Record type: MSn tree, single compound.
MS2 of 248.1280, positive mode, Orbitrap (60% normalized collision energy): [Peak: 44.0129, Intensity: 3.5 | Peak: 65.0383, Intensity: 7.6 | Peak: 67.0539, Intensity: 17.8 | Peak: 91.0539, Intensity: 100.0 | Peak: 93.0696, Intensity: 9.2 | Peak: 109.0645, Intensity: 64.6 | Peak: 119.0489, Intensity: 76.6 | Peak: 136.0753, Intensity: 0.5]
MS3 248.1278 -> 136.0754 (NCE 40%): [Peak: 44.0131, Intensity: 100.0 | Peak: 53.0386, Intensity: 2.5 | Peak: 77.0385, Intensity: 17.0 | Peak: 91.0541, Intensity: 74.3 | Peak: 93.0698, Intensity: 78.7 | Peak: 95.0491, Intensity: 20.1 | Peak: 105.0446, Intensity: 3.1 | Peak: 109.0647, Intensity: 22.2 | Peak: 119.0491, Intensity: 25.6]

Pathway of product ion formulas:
C14H18NO3+ -(C6H8O2)-> C8H10NO+
Ionized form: [M+H]+
Which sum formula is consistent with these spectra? C14H17NO3
In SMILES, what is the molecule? c1cc(C)cc(C(=O)NC2CCC(C(=O)O)C2)c1
